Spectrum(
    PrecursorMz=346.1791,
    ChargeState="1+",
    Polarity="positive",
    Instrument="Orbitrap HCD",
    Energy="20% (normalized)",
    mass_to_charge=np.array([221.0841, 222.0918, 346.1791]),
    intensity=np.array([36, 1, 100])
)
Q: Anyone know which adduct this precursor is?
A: [M+H]+
Q: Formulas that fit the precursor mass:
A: C18H24ClN5 (-0.6 ppm), C15H27N3O4S (-1.2 ppm), C16H28NO5P (+3.8 ppm), C15H30ClF2NOS (+3.9 ppm); 23 CHNOPSFCl formulas within 5 ppm
Q: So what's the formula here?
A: C18H24ClN5
Q: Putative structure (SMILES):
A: CC(C)(C)c1cn(C2CC3CCC(C2)N3c2ccncc2Cl)nn1
